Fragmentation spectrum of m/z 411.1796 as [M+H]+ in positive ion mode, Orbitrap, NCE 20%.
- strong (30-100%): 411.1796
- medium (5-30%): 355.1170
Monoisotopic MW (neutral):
410.1729
Best-fit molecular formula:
C24H26O6
Peak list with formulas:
355.1170 C20H19O6+
Note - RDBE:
12
Q: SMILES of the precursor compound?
COc1c(O)cc2oc3cc4c(c(O)c3c(=O)c2c1CC=C(C)C)CCC(C)(C)O4
Proposed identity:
3-isomangostin
